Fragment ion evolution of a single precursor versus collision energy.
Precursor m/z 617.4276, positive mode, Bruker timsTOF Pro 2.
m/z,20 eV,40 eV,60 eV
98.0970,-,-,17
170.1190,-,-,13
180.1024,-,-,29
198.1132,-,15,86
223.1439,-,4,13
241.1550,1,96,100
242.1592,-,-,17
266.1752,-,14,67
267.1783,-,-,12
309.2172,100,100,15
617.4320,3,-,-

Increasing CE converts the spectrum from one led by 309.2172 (C17H29N2O3+) to one led by 241.1550 (C12H21N2O3+).
ADDUCT: [2M+H]+
FRAGMENTS: 309.2172 C17H29N2O3+; 266.1752 C15H24NO3+; 241.1550 C12H21N2O3+; 223.1439 C12H19N2O2+; 198.1132 C10H16NO3+; 180.1024 C10H14NO2+; 170.1190 C9H16NO2+; 98.0970 C6H12N+
FORMULA: C17H28N2O3
SMILES: CN1CC(C(=O)N2CCC(COC3CCCC3)CC2)CC1=O
